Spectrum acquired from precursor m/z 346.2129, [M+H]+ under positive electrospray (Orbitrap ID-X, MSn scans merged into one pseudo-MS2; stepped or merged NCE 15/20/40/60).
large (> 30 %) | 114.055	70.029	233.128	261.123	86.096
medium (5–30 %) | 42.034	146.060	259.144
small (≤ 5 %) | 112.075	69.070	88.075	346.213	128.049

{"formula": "C19H27N3O3", "smiles": "C1CCN(C(=O)C(Cc2ccccc2)NC(=O)N2CCOCC2)CC1"}
